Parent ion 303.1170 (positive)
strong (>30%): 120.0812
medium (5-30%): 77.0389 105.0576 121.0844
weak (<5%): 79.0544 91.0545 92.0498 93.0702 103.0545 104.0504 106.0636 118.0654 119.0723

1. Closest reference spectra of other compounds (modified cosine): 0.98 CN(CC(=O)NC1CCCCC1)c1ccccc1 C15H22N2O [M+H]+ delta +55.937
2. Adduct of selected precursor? [M+H]+
3. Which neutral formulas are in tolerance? C16H18N2O2S (+2.7 ppm), C15H20ClFO3 (+4.0 ppm), C13H22N2O2S2 (-8.4 ppm); 48 CHNOPSFCl formulas within 10 ppm
4. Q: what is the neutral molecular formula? C16H18N2O2S
5. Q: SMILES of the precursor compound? O=S(=O)(c1ccccc1)N1CCN(c2ccccc2)CC1
6. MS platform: Bruker timsTOF Pro 2
7. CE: 60 eV
8. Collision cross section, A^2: 165.9
